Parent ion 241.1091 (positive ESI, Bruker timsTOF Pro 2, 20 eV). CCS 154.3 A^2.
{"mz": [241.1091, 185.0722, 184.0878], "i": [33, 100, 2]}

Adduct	[M+H]+
Neutral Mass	240.1011
Formula	C13H12N4O
Smiles	n1c(C)noc1-c1cc(C)n(-c2ccccc2)n1
